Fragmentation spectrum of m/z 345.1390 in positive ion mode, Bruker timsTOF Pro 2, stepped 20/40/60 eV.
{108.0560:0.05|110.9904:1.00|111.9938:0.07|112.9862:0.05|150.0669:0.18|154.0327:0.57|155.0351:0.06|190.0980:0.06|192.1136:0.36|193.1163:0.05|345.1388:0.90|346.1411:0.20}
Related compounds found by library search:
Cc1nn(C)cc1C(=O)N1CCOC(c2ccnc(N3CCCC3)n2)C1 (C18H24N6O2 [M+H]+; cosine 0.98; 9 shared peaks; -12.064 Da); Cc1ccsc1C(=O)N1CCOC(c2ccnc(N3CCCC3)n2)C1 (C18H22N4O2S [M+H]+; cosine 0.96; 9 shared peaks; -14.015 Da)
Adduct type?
[M+H]+
Which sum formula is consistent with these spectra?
C17H20N4O2S
Which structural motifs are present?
amide; morpholine; pyrrolidine; thiophene; pyrimidine
Canonical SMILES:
O=C(c1cccs1)N1CCOC(c2ccnc(N3CCCC3)n2)C1
